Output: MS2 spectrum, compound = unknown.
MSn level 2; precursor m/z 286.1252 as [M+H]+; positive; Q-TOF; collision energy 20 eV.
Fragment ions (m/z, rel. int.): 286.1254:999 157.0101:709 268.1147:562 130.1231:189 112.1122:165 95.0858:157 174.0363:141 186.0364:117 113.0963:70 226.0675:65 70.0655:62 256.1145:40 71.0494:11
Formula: C14H17F2NO3
Groups: amide; phenol; alcohol; benzene ring; pyrrolidine; aryl fluoride
Smiles: O=C(c1cc(F)c(O)c(F)c1)N1CCCC1CCCO
